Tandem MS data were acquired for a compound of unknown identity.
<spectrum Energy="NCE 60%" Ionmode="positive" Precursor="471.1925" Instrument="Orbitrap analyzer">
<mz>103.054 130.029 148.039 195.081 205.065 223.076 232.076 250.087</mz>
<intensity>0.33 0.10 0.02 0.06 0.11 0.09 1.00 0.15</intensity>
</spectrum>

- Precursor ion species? [M+H]+
- Which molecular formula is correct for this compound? C28H26N2O5
- Structure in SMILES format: CCCCOC(=O)c1ccc(NC(=O)C(Cc2ccccc2)N2C(=O)c3ccccc3C2=O)cc1
